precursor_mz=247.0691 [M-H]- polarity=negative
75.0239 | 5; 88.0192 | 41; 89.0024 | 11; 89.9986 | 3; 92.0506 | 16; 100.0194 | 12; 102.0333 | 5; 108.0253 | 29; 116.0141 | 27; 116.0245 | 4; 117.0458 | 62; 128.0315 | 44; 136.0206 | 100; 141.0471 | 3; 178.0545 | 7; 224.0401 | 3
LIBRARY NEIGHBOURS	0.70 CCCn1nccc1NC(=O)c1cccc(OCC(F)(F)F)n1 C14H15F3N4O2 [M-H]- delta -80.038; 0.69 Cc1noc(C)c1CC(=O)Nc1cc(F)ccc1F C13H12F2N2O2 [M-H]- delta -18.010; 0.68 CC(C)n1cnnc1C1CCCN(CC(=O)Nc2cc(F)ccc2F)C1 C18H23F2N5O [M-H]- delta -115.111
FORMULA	C13H10F2N2O
PRECURSOR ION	C13H9F2N2O-
SMILES	Fc1cccc(NC(=O)c2cccnc2C)c1F
INSTRUMENT	Bruker timsTOF Pro 2
COLLISION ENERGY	60 eV
CCS	150.6
